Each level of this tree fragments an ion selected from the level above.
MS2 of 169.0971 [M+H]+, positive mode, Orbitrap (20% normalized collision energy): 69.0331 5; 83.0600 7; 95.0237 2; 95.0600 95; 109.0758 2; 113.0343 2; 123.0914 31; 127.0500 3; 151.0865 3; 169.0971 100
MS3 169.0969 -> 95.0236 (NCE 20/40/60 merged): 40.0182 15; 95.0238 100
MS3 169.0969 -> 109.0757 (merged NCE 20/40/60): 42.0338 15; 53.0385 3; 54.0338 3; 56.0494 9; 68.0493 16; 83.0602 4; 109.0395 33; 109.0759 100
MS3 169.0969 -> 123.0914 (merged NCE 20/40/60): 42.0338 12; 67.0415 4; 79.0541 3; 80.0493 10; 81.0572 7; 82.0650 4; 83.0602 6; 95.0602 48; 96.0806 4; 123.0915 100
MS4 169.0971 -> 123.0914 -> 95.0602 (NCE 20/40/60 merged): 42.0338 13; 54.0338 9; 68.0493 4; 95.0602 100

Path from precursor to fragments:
C8H13N2O2+ -(C2H4O2)-> C6H9N2+
C8H13N2O2+ -(CH2O2)-> C7H11N2+ -(C2H4)-> C5H7N2+
- Provide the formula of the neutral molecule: C8H12N2O2
- Which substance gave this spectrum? 2-methyl-3-(1-methyl-1H-pyrazol-4-yl)propanoic acid
- Resolved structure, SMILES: CC(Cc1cnn(C)c1)C(=O)O
